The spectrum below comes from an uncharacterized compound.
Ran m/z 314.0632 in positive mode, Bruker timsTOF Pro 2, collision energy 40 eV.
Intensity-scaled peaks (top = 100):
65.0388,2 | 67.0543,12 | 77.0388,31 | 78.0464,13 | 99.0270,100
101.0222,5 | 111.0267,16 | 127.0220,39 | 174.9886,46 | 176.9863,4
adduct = [M+H]+
neutral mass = 313.0555
precursor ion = C12H16N3O3S2+
fragments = 174.9886 C6H7O2S2+; 111.0267 C6H7S+; 99.0270 C5H7S+
formula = C12H15N3O3S2
rdbe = 7
groups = sulfonamide; thiophene
smiles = CCc1ccc(S(=O)(=O)NCc2nc(C3CC3)no2)s1
